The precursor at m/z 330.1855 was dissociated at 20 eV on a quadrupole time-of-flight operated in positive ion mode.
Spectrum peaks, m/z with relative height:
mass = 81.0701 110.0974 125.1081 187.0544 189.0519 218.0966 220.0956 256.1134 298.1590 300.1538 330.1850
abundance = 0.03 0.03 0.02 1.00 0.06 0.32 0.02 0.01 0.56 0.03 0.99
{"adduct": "[M+H]+", "formula": "C15H27N3O3S", "smiles": "Cc1nn(CC)c(C)c1S(=O)(=O)N(C)C1CCC(OC)CC1"}
